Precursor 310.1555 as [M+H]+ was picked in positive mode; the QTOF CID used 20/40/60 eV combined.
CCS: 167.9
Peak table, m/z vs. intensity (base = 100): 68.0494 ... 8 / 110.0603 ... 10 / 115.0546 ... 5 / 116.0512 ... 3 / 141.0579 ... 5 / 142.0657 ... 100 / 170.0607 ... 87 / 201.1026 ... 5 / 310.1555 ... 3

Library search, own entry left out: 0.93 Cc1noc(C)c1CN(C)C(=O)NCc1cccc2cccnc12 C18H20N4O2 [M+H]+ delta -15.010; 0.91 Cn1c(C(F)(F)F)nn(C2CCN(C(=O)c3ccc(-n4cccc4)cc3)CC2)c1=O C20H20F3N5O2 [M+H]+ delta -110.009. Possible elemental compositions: C11H19N9S (-0.6 ppm), C18H19N3O2 (+1.6 ppm), C10H20F5N3O2 (+2.1 ppm), C17H24ClNO2 (-4.3 ppm), C16H18F3N3 (+9.5 ppm); 26 CHNOPSFCl formulas within 10 ppm. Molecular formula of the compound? C18H19N3O2. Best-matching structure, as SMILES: c1(CC(=O)N(C)Cc2c(C)noc2C)cccc2cccnc12.
